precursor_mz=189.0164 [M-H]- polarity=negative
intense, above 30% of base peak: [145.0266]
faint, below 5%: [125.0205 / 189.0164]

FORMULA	C8H5F3O2
SMILES	O=C(O)c1ccc(C(F)F)cc1F
INSTRUMENT	Orbitrap ID-X
COLLISION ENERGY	NCE 15%
